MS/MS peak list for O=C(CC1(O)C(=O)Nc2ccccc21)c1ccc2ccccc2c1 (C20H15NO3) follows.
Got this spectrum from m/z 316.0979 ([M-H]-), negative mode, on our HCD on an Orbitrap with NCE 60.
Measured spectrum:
41.998 [0.52][CNO-] 116.050 [0.03][C8H6N-] 118.029 [1.00][C7H4NO-]
144.045 [0.12][C9H6NO-] 146.024 [0.57][C8H4NO2-] 169.066 [0.02][C12H9O-]
242.096 [0.03][C18H12N-] 253.088 [0.04] 270.091 [0.03][C19H12NO-]
